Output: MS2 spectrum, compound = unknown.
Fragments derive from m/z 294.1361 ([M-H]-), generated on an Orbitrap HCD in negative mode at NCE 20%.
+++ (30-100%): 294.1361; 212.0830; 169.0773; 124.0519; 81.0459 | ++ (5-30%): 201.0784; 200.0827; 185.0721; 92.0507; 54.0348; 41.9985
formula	C16H17N5O
smiles	Cn1nccc1C(=O)NCCc1cnn(-c2ccccc2)c1
